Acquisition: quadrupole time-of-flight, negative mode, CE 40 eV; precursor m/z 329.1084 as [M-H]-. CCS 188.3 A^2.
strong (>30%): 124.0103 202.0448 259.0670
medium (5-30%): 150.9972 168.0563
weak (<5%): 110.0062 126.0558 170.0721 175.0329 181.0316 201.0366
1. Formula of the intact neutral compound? C16H18N4O2S
2. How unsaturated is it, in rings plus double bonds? 10
3. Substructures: amide, pyridine
4. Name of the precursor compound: N-({[2-(pyridin-2-ylsulfanyl)pyridin-4-yl]carbamoyl}methyl)butanamide
5. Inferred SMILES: CCCC(=O)NCC(=O)Nc1ccnc(Sc2ccccn2)c1
